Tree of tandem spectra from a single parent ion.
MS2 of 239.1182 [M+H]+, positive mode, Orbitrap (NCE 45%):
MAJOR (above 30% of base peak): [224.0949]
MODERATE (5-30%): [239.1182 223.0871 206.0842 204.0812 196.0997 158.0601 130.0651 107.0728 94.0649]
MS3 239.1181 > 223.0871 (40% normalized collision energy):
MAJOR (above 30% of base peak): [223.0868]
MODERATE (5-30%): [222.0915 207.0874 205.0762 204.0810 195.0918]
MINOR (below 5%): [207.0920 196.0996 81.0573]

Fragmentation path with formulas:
C15H15N2O+ -(CH4)-> C14H11N2O+
formula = C15H14N2O
smiles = Cc1cc(C)c(C=C2C(=O)Nc3ccccc32)[nH]1
name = Semaxanib
